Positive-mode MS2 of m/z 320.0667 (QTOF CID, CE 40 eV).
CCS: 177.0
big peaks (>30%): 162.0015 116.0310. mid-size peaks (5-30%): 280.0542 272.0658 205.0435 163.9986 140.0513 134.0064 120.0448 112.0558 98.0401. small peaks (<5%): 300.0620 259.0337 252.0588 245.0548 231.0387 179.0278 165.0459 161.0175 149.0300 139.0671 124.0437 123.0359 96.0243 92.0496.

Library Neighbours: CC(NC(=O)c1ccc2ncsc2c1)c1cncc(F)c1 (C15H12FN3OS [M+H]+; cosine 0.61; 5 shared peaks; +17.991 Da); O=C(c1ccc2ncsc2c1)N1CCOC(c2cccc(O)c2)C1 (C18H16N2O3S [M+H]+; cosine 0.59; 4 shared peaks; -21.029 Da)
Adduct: [M+H]+
Formula: C15H11F2N3OS
Groups: amide, benzene ring, pyridine, thiazole, aryl fluoride
Smiles: CC(NC(=O)c1ccc2ncsc2c1)c1c(F)cncc1F
